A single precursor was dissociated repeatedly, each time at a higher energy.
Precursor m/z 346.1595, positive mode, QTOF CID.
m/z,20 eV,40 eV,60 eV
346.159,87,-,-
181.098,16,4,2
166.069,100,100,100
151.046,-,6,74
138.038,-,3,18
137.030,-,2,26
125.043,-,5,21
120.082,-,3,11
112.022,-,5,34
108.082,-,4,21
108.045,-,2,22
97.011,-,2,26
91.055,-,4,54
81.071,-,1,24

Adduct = [M+H]+
Fragments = 181.098 C9H13N2O2+, 166.069 C9H12NS+, 151.046 C8H9NS+, 138.038 C7H8NS+, 137.030 C7H7NS+, 112.022 C5H6NS+, 108.045 C6H6NO+
Formula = C18H23N3O2S
Smiles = CCN(Cc1nc2c(s1)CC(C)CC2)C(=O)c1cccc(=O)n1C
